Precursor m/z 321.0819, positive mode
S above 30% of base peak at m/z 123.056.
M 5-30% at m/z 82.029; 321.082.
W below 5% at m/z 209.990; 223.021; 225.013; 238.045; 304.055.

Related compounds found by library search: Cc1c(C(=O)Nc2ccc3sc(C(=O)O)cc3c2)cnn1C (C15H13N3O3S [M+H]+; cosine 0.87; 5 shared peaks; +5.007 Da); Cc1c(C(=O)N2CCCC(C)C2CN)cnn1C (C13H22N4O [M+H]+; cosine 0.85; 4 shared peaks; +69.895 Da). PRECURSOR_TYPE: [M+H]+. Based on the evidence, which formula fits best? C14H13FN4O2S. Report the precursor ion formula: C14H14FN4O2S+. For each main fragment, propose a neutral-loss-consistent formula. 304.055 C14H11FN3O2S+; 209.990 C8H3FN2O2S+. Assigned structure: O(C)c1cc(F)cc2sc(NC(=O)c3cnn(C)c3C)nc12. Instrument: Bruker timsTOF Pro 2. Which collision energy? 20/40/60 eV combined. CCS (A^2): 170.6.
